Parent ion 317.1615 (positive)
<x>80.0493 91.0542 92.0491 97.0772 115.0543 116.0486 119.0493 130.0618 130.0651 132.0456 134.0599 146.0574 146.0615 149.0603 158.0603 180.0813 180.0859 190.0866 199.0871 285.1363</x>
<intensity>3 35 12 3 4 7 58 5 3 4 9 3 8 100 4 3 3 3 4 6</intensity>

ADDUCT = [M+H]+
FORMULA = C16H20N4O3
FRAGMENTS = 149.0603 C9H9O2+; 134.0599 C8H8NO+; 119.0493 C8H7O+; 92.0491 C6H6N+; 91.0542 C7H7+
SMILES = C1(c2c[nH]nn2)CN(C(=O)c2ccccc2COC)CC1OC
INSTRUMENT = Bruker timsTOF Pro 2
COLLISION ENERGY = 40 eV
CCS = 170.8
